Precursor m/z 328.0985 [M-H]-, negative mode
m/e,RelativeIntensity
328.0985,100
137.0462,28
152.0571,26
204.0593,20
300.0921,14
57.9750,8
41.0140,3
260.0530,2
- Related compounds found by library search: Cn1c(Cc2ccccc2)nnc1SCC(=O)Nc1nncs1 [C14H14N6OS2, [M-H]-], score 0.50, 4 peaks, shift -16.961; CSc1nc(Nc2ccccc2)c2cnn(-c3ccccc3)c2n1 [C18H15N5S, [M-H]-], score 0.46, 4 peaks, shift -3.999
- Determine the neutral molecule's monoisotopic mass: 329.1059
- So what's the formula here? C14H15N7OS
- Peak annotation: 204.0593 C10H10N3S-
- Molecular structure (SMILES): CC(C(=O)Nc1nnc(CCc2ccccc2)s1)n1cnnn1
- Instrument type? Orbitrap ID-X
- Which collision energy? 20% (normalized)
